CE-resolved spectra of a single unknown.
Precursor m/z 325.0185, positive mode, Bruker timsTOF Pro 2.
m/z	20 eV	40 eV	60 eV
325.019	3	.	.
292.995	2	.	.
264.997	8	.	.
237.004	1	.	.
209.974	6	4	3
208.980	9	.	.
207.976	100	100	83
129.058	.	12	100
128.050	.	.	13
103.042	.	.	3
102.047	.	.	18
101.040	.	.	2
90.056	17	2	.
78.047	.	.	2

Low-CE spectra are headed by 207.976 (C9H7BrN+); high-CE spectra are headed by 129.058 (C9H7N+).
ADDUCT	[M+H]+
FORMULA	C13H13BrN2O3
NAME	methyl 2-[2-(6-bromo-1H-indol-3-yl)acetamido]acetate
SMILES	COC(=O)CNC(=O)Cc1c[nH]c2cc(Br)ccc12
